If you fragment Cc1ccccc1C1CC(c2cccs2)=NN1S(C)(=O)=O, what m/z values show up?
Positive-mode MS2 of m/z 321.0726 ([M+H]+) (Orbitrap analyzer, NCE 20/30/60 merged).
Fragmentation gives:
strong (>30%): 110.006 [C5H4NS+] 151.032 [C7H7N2S+] 210.050 [C14H10S+] 241.079 [C14H13N2S+] 242.087 [C14H14N2S+]
medium (5-30%): 117.057 [C8H7N+] 124.021 [C6H6NS+] 125.029 [C6H7NS+] 150.025 [C7H6N2S+] 178.078 211.058 [C14H11S+] 229.010 [C8H9N2O2S2+] 321.073 [C15H17N2O2S2+]
weak (<5%): 97.011 109.011 [C6H5S+] 118.065 [C8H8N+] 180.984 212.957
